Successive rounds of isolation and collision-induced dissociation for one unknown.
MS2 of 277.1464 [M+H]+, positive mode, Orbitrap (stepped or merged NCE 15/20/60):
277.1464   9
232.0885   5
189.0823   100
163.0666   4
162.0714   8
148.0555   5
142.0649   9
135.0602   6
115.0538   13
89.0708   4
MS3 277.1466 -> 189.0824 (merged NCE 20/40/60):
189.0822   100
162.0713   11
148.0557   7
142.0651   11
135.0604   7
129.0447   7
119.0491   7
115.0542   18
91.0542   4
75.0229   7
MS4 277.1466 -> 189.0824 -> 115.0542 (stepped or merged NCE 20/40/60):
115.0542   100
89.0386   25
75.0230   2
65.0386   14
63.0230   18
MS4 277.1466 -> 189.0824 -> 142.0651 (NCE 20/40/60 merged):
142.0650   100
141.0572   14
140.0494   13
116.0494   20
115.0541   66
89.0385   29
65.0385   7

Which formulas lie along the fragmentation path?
C14H18FN4O+ -(C3H8N2O)-> C11H10FN2+ -(CH2FN)-> C10H8N+
1. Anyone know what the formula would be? C14H17FN4O
2. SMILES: CCNC(=O)NC(C)c1ccc(-n2cccn2)c(F)c1
